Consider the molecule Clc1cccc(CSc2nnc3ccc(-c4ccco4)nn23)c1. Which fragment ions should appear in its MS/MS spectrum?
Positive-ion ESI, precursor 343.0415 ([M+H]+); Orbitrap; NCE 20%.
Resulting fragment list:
343.0416 <100>
125.0152 <35>
218.0259 <9>
191.0259 <2>
